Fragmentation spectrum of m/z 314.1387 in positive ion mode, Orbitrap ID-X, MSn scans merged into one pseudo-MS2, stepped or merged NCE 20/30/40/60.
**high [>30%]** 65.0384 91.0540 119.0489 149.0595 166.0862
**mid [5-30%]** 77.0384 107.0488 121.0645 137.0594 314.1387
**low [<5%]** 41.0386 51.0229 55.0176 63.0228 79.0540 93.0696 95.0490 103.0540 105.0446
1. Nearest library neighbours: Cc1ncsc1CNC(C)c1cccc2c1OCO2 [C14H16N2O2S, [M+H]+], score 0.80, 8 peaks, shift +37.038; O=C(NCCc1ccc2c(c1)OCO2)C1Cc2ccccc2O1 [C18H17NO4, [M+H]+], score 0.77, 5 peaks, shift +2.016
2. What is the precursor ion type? [M+H]+
3. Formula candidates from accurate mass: C18H19NO4 (0.0 ppm), C9H21FN5O4P (-0.3 ppm), C13H20ClN5O2 (+2.8 ppm), C13H19F4NO3 (+4.2 ppm); 20 CHNOPSFCl formulas within 5 ppm
4. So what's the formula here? C18H19NO4
5. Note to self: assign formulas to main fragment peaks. 166.0862 C9H12NO2+; 149.0595 C9H9O2+; 119.0489 C8H7O+; 91.0540 C7H7+; 65.0384 C5H5+
6. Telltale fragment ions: 107.0488 = hydroxybenzyl, 91.0540 = benzyl/tropylium, 77.0384 = phenyl
7. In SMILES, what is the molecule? O=C(NCCc1ccc2c(c1)OCO2)c1ccccc1CCO
